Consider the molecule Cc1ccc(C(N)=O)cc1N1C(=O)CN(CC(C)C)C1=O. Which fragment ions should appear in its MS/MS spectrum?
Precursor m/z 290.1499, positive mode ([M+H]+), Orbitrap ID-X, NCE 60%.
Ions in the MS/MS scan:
161.071:100 (C9H9N2O+) | 118.065:83 (C8H8N+) | 146.060:81 (C9H8NO+) | 57.070:55 (C4H9+) | 160.039:52 (C9H6NO2+) | 91.054:44 (C7H7+) | 117.057:25 (C8H7N+) | 104.049:24 (C7H6N+).
